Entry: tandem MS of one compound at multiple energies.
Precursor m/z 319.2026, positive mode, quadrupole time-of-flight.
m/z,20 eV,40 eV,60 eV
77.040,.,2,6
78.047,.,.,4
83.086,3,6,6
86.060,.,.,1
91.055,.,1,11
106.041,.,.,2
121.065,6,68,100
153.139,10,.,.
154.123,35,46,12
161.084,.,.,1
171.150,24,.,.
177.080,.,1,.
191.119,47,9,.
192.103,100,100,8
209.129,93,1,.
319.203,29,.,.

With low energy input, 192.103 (C11H14NO2+) is the prominent product ion; with high energy input, 121.065 (C8H9O+) is.
State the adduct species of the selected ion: [M+H]+. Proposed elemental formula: C18H26N2O3. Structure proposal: C(C(=O)NCCNC(=O)Cc1ccc(OC)cc1)C1CCCC1.
